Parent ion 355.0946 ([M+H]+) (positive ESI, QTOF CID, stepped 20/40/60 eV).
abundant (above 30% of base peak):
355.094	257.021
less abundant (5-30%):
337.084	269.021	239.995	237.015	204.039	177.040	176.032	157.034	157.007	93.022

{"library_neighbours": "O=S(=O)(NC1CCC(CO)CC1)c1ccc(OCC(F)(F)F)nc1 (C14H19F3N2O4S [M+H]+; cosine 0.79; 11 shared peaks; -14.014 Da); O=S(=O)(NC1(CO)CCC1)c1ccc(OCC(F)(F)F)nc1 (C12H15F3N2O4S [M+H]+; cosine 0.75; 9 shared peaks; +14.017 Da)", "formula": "C13H17F3N2O4S", "groups": "alcohol; sulfonamide; pyridine; trifluoromethyl", "smiles": "c1cc(S(=O)(=O)NC2CCCCC2O)cnc1OCC(F)(F)F"}
